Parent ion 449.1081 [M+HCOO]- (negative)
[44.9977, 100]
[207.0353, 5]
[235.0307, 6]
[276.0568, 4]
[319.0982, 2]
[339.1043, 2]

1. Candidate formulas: C19H15F3N4O3 (+0.7 ppm), C20H20O9 (-2.1 ppm), C21H24O4S2 (-4.2 ppm); 101 CHNOPSFCl formulas within 5 ppm
2. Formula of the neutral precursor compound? C19H15F3N4O3
3. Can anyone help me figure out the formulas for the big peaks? 44.9977 CHO2-
4. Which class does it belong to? Naphthyridines
5. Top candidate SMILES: c1c(F)c(N2CCC(N)C2)nc2c1c(=O)c(C(=O)O)cn2-c1ccc(F)cc1F
6. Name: Tosufloxacin
7. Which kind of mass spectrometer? Orbitrap ID-X
8. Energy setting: NCE 60%
